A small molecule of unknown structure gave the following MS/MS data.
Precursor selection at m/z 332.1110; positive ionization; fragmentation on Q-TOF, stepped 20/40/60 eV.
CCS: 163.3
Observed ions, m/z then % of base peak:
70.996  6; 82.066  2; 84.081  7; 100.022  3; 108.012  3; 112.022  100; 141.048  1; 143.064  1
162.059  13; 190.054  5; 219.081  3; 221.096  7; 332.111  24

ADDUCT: [M+H]+
FORMULA: C13H21N3O3S2
GROUPS: amide, sulfonamide, piperidine, thiazole
SMILES: Cc1ncc(CN(C)C(=O)C2CCN(S(C)(=O)=O)CC2)s1
